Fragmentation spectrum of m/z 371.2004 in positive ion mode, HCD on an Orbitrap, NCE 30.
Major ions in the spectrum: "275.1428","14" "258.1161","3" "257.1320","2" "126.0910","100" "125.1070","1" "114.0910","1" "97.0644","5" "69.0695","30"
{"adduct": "[M+H]+", "candidate_formulas": "C18H28ClFN4O (-1.2 ppm), C18H30N2O4S (+1.3 ppm), C19H26N6S (-2.3 ppm), C17H32ClFO5 (+2.4 ppm), C14H29F2N4O3P (-3.8 ppm); 29 CHNOPSFCl formulas within 5 ppm", "formula": "C18H30N2O4S", "groups": "amide; sulfonamide", "smiles": "O=C(NC1CCC(C(=O)NS(=O)(=O)CC2CCC2)CC1)C1CCCC1"}
